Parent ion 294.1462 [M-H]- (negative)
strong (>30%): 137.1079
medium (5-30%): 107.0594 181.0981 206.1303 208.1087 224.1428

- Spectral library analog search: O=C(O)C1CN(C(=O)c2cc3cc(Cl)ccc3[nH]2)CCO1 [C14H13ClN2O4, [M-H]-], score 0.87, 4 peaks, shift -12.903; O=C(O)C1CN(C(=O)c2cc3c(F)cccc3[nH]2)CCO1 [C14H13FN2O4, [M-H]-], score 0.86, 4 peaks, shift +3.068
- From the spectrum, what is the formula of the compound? C14H21N3O4
- Write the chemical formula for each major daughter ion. 208.1087 C10H14N3O2-, 206.1303 C11H16N3O-, 137.1079 C8H13N2-
- SMILES: n1(CCC)nc(C)c(C(=O)N2CCOC(C(=O)O)C2)c1C
- MS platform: Bruker timsTOF Pro 2
- CE: 40 eV
- CCS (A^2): 178.9
